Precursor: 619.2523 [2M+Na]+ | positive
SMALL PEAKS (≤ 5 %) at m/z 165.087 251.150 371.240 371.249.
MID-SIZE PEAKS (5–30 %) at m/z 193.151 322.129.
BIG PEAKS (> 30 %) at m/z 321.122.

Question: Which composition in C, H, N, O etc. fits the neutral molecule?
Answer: C17H18N2O3
Question: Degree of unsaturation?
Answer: 10
Question: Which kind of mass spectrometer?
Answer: Bruker timsTOF Pro 2
Question: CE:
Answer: 60 eV
Question: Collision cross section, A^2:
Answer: 251.8
